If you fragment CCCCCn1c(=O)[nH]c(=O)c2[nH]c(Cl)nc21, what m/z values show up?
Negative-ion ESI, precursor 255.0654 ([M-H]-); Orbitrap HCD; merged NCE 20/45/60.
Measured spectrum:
255.0647 100 C10H12ClN4O2-
212.0590 9
184.9867 6 C5H2ClN4O2-
183.9789 43 C5HClN4O2-
176.0825 3
148.0024 3 C5N4O2-
141.9811 2
140.9733 2
107.0121 17
104.0125 2 C4N4-
94.0043 3
41.9981 6 CNO-
